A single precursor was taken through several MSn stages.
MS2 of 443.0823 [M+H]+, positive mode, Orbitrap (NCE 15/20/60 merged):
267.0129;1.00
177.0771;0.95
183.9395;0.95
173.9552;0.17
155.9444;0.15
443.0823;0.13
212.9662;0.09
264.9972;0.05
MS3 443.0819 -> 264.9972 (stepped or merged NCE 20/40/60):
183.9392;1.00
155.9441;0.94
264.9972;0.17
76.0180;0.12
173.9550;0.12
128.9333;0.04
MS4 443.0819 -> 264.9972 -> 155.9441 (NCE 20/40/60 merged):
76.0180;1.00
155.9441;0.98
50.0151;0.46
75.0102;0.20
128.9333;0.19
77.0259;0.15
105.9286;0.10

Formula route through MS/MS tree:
C19H20BrN6O2+ -(C8H10N4O)-> C11H10BrN2O+ -(C6H7NO)-> C5H3BrN+
Question: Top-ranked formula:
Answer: C19H19BrN6O2
Question: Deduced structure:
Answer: Cn1cc(-c2cnc(OC3CCN(C(=O)c4cncc(Br)c4)CC3)nc2)cn1
